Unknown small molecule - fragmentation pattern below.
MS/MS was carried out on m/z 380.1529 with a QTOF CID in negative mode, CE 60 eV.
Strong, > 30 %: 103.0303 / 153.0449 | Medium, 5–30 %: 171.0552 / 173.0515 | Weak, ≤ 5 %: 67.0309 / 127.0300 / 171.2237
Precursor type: [M-H]-
Write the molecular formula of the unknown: C20H20FN5O2
Structure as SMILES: O=C(NC1CC(Cn2ccnc2)CC1O)c1ccc(-c2cncnc2)cc1F
